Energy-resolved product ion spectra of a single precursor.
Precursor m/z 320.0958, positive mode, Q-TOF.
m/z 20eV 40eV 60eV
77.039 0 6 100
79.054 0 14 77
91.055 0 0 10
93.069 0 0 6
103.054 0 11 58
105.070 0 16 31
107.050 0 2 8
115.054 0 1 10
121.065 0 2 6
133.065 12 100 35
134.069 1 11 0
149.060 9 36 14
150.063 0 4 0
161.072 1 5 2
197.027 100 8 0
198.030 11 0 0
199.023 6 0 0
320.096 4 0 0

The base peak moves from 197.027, C9H9O3S+, at the lowest energy to 77.039, C6H5+, at the highest.
{"adduct": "[M+H]+", "fragments": "197.027 C9H9O3S+, 105.070 C8H9+, 103.054 C8H7+, 91.055 C7H7+, 79.054 C6H7+, 77.039 C6H5+", "formula": "C16H17NO4S", "smiles": "c1cccc(C(C)NS(=O)(=O)c2ccc3c(c2)OCCO3)c1", "name": "N-(1-phenylethyl)-2,3-dihydro-1,4-benzodioxine-6-sulfonamide"}
